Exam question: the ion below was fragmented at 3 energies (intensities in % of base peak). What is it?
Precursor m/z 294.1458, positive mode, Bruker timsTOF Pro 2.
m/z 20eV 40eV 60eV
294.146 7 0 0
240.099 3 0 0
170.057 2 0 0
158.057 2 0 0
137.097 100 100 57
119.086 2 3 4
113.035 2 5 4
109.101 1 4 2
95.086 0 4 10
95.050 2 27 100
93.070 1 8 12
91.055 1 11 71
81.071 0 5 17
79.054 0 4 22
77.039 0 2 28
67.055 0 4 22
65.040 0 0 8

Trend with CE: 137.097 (C9H13O+) dominant early, 95.050 (C6H7O+) dominant late.
1. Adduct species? [M+H]+
2. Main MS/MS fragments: 137.097 C9H13O+; 95.050 C6H7O+; 93.070 C7H9+; 91.055 C7H7+; 81.071 C6H9+; 79.054 C6H7+; 77.039 C6H5+; 67.055 C5H7+
3. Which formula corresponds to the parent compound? C14H19N3O4
4. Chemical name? 3-(2-{1-cyclopropyl-5-oxa-2-azaspiro[3.4]octan-2-yl}-2-oxoethyl)-5-methyl-2,3-dihydro-1,3,4-oxadiazol-2-one
5. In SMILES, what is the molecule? Cc1nn(CC(=O)N2CC3(CCCO3)C2C2CC2)c(=O)o1
